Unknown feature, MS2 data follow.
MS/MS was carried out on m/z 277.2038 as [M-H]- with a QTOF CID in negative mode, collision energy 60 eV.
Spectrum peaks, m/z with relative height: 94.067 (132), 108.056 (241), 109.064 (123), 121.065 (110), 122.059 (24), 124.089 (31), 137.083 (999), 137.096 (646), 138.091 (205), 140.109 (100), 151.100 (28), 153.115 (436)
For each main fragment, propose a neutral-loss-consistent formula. 153.115 C7H13N4-; 137.096 C9H13O-; 137.083 C6H9N4-
Annotation, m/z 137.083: C6H9N4-
MolecularFormula: C15H26N4O
Canonical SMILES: CC(C)(C)c1nc(CNC(=O)CC(C)(C)C2CC2)n[nH]1
